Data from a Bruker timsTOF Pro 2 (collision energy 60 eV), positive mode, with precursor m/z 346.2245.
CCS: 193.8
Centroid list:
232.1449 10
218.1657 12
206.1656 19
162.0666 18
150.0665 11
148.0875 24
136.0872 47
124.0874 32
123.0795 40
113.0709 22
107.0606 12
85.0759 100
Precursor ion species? [M+H]+
Formula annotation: C18H27N5O2
2D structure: Cc1cc(NC(=O)CN2CCNC(=O)C2)cnc1N1CCCCC1C
Compound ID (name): N-[5-methyl-6-(2-methylpiperidin-1-yl)pyridin-3-yl]-2-(3-oxopiperazin-1-yl)acetamide
